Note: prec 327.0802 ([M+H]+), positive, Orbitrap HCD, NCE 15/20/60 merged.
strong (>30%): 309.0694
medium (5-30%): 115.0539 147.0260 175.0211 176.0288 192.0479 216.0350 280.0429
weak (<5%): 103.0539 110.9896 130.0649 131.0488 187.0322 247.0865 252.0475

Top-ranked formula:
C17H14N2O3S
Major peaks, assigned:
309.0694 C17H13N2O2S+; 192.0479 C10H10NOS+; 176.0288 C10H8OS+; 175.0211 C10H7OS+; 147.0260 C9H7S+
Structure, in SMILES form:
OC(CNc1nc2ccccc2o1)c1ccc(-c2ccco2)s1
